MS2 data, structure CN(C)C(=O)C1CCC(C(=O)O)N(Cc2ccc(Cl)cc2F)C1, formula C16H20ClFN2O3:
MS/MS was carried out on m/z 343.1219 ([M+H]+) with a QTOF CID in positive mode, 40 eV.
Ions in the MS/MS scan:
143.006 999
198.049 56
224.063 40
252.059 50
270.070 33
297.117 115
